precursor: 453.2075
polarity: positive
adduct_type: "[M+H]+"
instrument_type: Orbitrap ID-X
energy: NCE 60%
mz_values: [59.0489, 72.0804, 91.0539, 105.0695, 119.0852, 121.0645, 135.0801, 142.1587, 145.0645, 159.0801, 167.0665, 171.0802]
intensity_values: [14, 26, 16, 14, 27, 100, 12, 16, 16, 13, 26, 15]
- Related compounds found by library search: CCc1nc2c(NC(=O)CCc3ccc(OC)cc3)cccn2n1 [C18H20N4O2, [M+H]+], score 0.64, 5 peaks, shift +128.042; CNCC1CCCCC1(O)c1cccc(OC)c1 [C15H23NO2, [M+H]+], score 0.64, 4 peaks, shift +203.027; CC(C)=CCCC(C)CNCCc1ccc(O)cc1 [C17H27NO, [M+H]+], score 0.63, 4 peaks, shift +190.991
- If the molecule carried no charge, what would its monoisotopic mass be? 452.2010
- Deduce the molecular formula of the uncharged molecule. C24H30F2O6
- What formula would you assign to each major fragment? 167.0665 C10H9F2+, 145.0645 C10H9O+, 121.0645 C8H9O+, 119.0852 C9H11+, 91.0539 C7H7+
- Index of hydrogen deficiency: 9
- Is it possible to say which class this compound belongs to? Steroids and steroid derivatives / Hydroxysteroids
- Any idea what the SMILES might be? CC1(C)OC2CC3C4CC(F)C5=CC(=O)C=CC5(C)C4(F)C(O)CC3(C)C2(C(=O)CO)O1
- Identified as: Fluocinolone acetonide
